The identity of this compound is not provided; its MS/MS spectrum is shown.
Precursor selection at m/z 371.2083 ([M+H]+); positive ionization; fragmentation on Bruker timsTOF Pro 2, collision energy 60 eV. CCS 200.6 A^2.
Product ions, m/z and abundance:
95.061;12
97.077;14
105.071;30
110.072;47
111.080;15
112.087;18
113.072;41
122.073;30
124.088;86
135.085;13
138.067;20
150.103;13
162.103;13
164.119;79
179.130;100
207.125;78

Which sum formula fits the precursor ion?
C20H27N4O3+
Anyone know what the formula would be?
C20H26N4O3
Report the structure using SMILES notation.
Cc1cc(N2CCCC(NC(=O)COc3ccc(C)c(C)c3)C2=O)n(C)n1
Annotated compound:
N-[1-(1,3-dimethyl-1H-pyrazol-5-yl)-2-oxopiperidin-3-yl]-2-(3,4-dimethylphenoxy)acetamide
